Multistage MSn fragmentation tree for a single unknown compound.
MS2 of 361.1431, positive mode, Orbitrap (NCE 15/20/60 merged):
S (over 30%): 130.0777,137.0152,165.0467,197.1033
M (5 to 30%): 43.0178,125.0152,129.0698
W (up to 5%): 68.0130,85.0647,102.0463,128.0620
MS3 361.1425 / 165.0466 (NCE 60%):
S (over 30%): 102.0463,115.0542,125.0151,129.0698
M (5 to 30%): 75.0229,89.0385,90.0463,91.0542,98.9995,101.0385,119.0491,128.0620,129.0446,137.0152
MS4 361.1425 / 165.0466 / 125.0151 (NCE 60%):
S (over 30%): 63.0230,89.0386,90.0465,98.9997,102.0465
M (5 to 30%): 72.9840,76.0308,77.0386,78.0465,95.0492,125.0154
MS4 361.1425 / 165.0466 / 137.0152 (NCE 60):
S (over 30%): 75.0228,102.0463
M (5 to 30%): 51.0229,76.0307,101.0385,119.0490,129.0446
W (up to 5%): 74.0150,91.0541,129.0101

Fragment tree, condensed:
C18H22ClN4O2+, minus C8H12N4O2 gives C10H10Cl+, minus C3H4 gives C7H6Cl+
C18H22ClN4O2+, minus C8H12N4O2 gives C10H10Cl+, minus C2H4 gives C8H6Cl+
How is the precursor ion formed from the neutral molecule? [M+H]+
Molecular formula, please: C18H21ClN4O2
Output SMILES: CC1(Cn2cc(C(=O)NC3(c4ccc(Cl)cc4)CCC3)nn2)COC1
